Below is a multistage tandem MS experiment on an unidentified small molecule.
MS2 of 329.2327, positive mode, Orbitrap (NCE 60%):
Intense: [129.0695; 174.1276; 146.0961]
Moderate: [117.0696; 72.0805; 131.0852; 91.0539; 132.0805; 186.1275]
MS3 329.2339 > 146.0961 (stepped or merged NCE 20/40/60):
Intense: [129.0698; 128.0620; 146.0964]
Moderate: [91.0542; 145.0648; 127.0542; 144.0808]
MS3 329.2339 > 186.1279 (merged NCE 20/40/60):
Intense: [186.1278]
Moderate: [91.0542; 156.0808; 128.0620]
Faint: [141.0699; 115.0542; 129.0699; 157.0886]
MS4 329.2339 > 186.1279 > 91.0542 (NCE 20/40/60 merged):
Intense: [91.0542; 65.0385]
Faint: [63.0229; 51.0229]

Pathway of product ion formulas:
C19H29N4O+ -(C9H17N3O)-> C10H12N+
C19H29N4O+ -(C6H13N3O)-> C13H16N+ -(C6H9N)-> C7H7+
Adduct: [M+H]+
Formula: C19H28N4O
Smiles: CC(c1nc(C(C)(C)C)no1)N1CC(CN)C(c2ccccc2)C1
